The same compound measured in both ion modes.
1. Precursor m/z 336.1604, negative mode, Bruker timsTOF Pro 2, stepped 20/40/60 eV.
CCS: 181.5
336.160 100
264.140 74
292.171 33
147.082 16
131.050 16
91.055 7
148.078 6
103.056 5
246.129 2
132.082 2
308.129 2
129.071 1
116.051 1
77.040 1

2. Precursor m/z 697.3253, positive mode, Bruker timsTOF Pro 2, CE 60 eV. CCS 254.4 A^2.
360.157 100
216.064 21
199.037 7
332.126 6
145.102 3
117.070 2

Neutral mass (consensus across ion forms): 337.1677 from 336.1604 as [M-H]-; 337.1680 from 697.3253 as [2M+Na]+
FORMULA	C21H23NO3
FRAGMENTS	from the [2M+Na]+ precursor, 360.157 C21H23NNaO3+, 332.126 C19H19NNaO3+, 216.064 C10H11NNaO3+, 199.037 C10H8NaO3+
SMILES	Cc1ccccc1C1(NC(=O)CCc2ccccc2C(=O)O)CCC1
